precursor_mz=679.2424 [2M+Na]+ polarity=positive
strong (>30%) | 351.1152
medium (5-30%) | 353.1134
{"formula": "C15H21FN2O3S", "precursor_ion": "C30H42F2N4NaO6S2+", "instrument": "Bruker timsTOF Pro 2", "collision_energy": "stepped 20/40/60 eV", "ccs": "255.6"}
